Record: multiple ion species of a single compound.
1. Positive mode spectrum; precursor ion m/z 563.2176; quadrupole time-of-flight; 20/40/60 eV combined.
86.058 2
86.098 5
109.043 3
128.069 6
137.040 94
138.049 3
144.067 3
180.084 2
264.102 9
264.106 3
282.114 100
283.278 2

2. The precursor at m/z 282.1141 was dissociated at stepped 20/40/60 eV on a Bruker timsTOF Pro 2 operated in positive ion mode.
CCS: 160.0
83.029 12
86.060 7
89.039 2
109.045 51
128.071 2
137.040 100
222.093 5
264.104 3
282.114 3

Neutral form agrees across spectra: 281.1052 from 563.2176 as [2M+H]+, 281.1068 from 282.1141 as [M+H]+.
Which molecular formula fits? C14H16FNO4. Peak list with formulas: from the [2M+H]+ precursor, 282.114 C14H17FNO4+; 137.040 C8H6FO+; 128.069 C6H10NO2+; 86.098 C5H12N+. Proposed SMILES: Cc1cc(C(=O)N2CCOCC2CC(=O)O)ccc1F.
